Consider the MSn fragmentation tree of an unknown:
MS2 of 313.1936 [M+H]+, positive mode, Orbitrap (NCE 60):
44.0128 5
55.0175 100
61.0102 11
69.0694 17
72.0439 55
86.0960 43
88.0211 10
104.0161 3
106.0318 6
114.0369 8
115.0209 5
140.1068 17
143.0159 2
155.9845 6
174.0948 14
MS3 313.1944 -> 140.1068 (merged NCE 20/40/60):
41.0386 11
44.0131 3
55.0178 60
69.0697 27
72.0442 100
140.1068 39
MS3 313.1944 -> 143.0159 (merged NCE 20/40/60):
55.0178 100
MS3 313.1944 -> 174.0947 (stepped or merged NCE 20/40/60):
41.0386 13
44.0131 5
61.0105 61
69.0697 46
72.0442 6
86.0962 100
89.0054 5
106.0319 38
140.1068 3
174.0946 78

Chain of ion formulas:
C16H29N2O2S+ -(C8H15NOS)-> C8H14NO+
C16H29N2O2S+ -(C10H22N2)-> C6H7O2S+
C16H29N2O2S+ -(C8H13NO)-> C8H16NOS+
1. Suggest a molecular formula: C16H28N2O2S
2. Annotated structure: O=C(CCSCCC(=O)NC1CCCC1)NC1CCCC1
